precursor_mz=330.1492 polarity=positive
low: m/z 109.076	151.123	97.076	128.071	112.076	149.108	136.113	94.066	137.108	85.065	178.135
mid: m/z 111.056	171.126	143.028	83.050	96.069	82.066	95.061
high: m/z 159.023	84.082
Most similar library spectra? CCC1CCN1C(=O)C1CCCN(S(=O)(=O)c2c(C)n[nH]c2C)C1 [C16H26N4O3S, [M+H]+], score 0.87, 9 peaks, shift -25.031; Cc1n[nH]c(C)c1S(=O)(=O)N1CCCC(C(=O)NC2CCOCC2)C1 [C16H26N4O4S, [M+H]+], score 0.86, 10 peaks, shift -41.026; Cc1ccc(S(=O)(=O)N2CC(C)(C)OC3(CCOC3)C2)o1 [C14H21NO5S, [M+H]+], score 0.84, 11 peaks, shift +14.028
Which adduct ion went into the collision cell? [M+H]+
Possible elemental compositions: C14H29ClFNS2 (+1.6 ppm), C14H23N3O4S (+3.0 ppm), C16H21F2NO4 (-5.9 ppm), C16H24ClNO4 (+7.7 ppm), C18H15N7 (+9.2 ppm); 48 CHNOPSFCl formulas within 10 ppm
Composition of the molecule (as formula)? C14H23N3O4S
Determine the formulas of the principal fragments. 171.126 C9H17NO2+; 143.028 C5H7N2OS+; 96.069 C5H8N2+; 84.082 C5H10N+; 83.050 C5H7O+
Any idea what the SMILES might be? Cc1c(S(=O)(=O)N2CC(C)(C)OC3(CCOC3)C2)cnn1C
Which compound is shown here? 9-[(1,5-dimethyl-1H-pyrazol-4-yl)sulfonyl]-7,7-dimethyl-2,6-dioxa-9-azaspiro[4.5]decane
Instrument: Bruker timsTOF Pro 2
Collision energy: 40 eV
CCS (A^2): 177.6
